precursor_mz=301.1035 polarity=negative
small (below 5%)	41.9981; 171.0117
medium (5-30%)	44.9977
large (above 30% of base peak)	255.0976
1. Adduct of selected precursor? [M+HCOO]-
2. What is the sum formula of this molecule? C11H16N2O5
3. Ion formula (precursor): C12H17N2O7-
4. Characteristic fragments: 41.9981 = cyanate
5. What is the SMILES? CCc1cn(C2CC(O)C(CO)O2)c(=O)[nH]c1=O
6. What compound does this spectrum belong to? edoxudine
7. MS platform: Orbitrap ID-X
8. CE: NCE 15
